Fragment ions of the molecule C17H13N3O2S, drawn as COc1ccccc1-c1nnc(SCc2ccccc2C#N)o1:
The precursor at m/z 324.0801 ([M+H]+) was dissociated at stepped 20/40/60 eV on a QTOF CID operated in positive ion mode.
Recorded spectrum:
324.0809 20 C17H14N3O2S+
264.1140 17
249.0901 3
135.0447 14
116.0501 100 C8H6N+
89.0389 20 C7H5+
77.0390 6 C6H5+
